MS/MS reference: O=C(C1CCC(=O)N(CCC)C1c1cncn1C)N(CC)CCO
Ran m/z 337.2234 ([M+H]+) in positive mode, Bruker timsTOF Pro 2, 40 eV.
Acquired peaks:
"83.060","49" <C4H7N2+>;"88.076","51" <C4H10NO+>;"121.076","61" <C7H9N2+>;"133.077","24" <C8H9N2+>;"135.092","35" <C8H11N2+>;"140.107","46" <C8H14NO+>;"147.056","97" <C8H7N2O+>;"161.071","100" <C9H9N2O+>;"163.087","65" <C9H11N2O+>;"188.082","30" <C10H10N3O+>;"189.066","78" <C10H9N2O2+>;"206.093","21" <C10H12N3O2+>;"206.130","25" <C11H16N3O+>;"220.145","27" <C12H18N3O+>;"222.161","36" <C12H20N3O+>;"248.140","35" <C13H18N3O2+>
Collision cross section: 180.9
